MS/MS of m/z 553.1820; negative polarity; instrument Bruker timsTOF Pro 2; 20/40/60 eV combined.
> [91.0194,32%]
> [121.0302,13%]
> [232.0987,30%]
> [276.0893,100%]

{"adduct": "[2M-H]-", "neutral_mass": "277.0950", "formula": "C14H15NO5", "smiles": "O=C(O)C1CCCN(C(=O)c2cccc3c2OCO3)C1"}
